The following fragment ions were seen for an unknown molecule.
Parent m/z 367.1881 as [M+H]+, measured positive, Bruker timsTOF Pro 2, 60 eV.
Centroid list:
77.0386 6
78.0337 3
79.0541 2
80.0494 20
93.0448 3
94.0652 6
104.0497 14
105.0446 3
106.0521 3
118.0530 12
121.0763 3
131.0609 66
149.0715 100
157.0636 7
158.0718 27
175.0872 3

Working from [M+H]+: M = 367.1881 - 1.0073 = 366.1808 Da.
Of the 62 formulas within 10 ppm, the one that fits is C19H22N6O2 (+1.1 ppm, RDBE 12).
Product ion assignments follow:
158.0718 C9H8N3+, loss of C10H15N3O2
149.0715 C8H9N2O+, loss of C11H14N4O
131.0609 C8H7N2+, loss of C11H16N4O2
118.0530 C7H6N2+, loss of C12H17N4O2
104.0497 C7H6N+, loss of C12H17N5O2
94.0652 C6H8N+, loss of C13H15N5O2
93.0448 C5H5N2+, loss of C14H18N4O2
80.0494 C5H6N+, loss of C14H17N5O2
77.0386 C6H5+, loss of C13H18N6O2
Annotation: CC1Cc2c(nn(C)c2C(=O)NCc2cccnc2-n2cccn2)C(C)O1, C19H22N6O2
Heads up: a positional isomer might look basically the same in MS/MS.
